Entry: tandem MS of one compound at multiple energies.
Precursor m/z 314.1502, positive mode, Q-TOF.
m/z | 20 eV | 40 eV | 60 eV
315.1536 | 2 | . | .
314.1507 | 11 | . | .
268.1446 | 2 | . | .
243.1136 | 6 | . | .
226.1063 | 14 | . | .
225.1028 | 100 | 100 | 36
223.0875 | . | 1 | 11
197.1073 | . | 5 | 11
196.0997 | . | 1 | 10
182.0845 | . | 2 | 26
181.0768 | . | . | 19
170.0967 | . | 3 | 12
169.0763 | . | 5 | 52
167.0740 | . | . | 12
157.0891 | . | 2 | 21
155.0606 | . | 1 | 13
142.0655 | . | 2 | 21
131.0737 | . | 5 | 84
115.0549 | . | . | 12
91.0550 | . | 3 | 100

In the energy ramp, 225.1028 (C14H13N2O+) starts as the base peak and 91.0550 (C7H7+) ends as it.
Q: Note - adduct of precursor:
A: [M+H]+
Q: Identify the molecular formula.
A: C17H19N3O3
Q: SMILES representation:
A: Cc1ccc(-n2nc(C(=O)NC(C)C(=O)O)c3c2CCC3)cc1
